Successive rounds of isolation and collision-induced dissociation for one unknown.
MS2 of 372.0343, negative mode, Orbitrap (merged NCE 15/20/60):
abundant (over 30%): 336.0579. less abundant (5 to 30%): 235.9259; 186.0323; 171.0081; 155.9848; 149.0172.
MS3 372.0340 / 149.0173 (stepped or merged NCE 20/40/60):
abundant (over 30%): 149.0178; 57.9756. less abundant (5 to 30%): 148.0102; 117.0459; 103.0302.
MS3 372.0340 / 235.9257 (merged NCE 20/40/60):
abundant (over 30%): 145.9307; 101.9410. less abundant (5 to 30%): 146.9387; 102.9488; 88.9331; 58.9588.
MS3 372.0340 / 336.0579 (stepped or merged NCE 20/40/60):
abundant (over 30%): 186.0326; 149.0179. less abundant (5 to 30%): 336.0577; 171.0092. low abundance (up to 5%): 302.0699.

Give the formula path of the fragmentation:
C15H16Cl2N3O2S-, minus C8H11Cl2NO2 gives C7H5N2S-
C15H16Cl2N3O2S-, minus ClH gives C15H15ClN3O2S-
1. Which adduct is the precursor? [M+Cl]-
2. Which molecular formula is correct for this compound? C15H16ClN3O2S
3. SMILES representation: COc1cc(NC(=S)NCc2cccnc2)c(OC)cc1Cl
